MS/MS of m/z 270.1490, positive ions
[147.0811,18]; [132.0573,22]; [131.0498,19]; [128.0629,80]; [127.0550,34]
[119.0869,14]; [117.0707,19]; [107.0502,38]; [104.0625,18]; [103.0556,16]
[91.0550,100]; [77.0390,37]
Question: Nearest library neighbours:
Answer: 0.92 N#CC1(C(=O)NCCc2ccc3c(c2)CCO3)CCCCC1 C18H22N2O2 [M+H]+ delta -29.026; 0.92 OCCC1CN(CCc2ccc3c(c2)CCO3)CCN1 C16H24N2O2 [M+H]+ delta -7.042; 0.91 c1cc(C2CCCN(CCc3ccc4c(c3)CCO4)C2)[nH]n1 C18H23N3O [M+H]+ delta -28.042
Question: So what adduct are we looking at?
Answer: [M+H]+
Question: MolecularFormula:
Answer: C17H19NO2
Question: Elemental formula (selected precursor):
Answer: C17H20NO2+
Question: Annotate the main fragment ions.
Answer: 132.0573 C9H8O+; 131.0498 C9H7O+; 128.0629 C10H8+; 127.0550 C10H7+; 117.0707 C9H9+; 107.0502 C7H7O+; 91.0550 C7H7+; 77.0390 C6H5+
Question: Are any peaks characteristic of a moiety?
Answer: 107.0502 = hydroxybenzyl, 91.0550 = benzyl/tropylium, 77.0390 = phenyl
Question: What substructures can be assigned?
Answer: alcohol, aniline nitrogen, benzene ring
Question: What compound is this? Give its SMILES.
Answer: c1cc(CCNc2cccc(CO)c2)cc2c1OCC2
Question: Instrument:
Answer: Bruker timsTOF Pro 2
Question: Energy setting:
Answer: 60 eV
Question: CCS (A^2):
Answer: 167.7
